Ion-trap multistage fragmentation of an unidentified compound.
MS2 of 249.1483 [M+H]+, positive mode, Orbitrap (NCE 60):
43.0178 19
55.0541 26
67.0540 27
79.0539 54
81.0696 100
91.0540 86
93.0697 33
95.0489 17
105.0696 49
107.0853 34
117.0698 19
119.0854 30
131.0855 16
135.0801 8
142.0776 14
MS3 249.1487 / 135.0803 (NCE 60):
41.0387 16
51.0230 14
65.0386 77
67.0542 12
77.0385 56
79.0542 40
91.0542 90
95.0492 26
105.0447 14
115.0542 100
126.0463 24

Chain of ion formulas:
C15H21O3+, minus C6H10O2 gives C9H11O+
1. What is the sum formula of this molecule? C15H20O3
2. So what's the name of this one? Rupestonic acid
3. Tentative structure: O=C(O)C(=C)C1CCC(C)C2CC(=O)C(C)=C2C1
